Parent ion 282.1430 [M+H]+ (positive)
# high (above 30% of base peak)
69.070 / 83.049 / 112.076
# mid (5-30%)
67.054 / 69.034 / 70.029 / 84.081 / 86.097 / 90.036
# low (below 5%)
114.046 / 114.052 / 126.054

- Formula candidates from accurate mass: C12H22F2NO2P (+0.4 ppm), C11H18F3N3O2 (+2.2 ppm), C13H25ClFNS (-8.2 ppm); 13 CHNOPSFCl formulas within 10 ppm
- Best-fit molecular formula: C11H18F3N3O2
- Annotate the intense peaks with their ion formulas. 112.076 C6H10NO+; 83.049 C5H7O+; 69.070 C5H9+
- Which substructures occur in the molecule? amide; urea; pyrrolidine; trifluoromethyl
- Give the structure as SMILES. CC1CCN(C(=O)NCC(=O)N(C)CC(F)(F)F)C1
- Which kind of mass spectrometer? Bruker timsTOF Pro 2
- Energy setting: 60 eV
- CCS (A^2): 159.8
